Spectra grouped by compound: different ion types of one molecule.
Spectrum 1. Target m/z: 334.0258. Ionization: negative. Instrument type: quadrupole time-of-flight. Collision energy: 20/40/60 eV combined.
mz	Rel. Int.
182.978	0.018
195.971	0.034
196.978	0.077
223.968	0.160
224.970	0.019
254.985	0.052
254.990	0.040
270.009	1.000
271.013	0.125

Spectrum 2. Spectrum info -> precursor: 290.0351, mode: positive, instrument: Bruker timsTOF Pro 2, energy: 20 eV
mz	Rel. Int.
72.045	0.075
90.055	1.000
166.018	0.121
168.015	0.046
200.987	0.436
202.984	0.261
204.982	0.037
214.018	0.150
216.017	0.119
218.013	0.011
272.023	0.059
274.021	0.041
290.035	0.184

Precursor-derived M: 289.0276 from 334.0258 as [M+HCOO]-, 289.0278 from 290.0351 as [M+H]+.
1. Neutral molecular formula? C12H13Cl2NO3
2. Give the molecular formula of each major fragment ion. from the [M+HCOO]- precursor, 270.009 C12H10Cl2NO2-; 223.968 C10H4Cl2NO-; 195.971 C9H4Cl2N-
3. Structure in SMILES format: CN(C(=O)CO)C1c2cc(Cl)cc(Cl)c2CC1O
